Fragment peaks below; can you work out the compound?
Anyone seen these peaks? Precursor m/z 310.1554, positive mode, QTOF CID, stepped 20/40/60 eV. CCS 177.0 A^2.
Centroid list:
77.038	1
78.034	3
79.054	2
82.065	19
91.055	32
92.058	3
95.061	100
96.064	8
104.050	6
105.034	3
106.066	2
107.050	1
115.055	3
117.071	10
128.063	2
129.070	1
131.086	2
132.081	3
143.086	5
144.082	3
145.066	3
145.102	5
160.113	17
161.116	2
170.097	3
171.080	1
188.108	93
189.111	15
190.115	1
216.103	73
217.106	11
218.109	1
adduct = [M+H]+
neutral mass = 309.1477
fragments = 216.103 C13H14NO2+, 188.108 C12H14NO+, 95.061 C5H7N2+
formula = C18H19N3O2
groups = amide, lactam, benzene ring, pyridine
name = 2-(2-oxopiperidin-1-yl)-2-phenyl-N-(pyridin-4-yl)acetamide
smiles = c1(NC(=O)C(c2ccccc2)N2CCCCC2=O)ccncc1
